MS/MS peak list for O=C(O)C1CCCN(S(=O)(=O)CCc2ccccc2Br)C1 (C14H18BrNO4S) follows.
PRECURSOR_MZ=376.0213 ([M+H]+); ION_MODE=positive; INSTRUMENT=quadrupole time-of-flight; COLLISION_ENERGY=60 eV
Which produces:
strong (>30%): 104.062 103.055
medium (5-30%): 77.039 78.046 182.982
weak (<5%): 102.047
Ion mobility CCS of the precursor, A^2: 165.9
